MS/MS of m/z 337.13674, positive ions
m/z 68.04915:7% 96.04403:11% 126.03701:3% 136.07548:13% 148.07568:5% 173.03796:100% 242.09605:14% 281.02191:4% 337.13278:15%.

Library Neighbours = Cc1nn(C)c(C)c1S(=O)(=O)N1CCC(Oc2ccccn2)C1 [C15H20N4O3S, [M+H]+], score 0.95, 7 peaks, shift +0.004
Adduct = [M+H]+
Neutral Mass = 336.1296
Formula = C20H20N2OS
Instrument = Orbitrap ID-X
Collision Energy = NCE 30%
